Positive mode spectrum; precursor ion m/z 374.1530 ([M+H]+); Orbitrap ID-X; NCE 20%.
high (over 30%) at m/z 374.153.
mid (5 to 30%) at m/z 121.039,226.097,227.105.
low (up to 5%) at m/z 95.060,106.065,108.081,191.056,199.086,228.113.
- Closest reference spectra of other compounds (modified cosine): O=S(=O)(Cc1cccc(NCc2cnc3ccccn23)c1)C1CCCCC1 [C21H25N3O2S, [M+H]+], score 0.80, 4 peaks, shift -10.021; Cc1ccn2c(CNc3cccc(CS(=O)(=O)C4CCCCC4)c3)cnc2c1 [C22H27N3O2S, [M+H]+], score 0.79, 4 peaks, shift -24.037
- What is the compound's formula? C19H23N3O3S
- In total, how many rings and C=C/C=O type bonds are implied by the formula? 10
- Resolved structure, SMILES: O=C(Nc1cccnc1)Nc1cccc(CS(=O)(=O)C2CCCCC2)c1
